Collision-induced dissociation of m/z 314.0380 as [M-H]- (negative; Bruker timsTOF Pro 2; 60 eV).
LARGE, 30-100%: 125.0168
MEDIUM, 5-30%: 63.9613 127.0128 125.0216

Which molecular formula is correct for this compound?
C12H14ClN3O3S
Top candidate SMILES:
CCCn1c(O)nnc1S(=O)(=O)Cc1cccc(Cl)c1
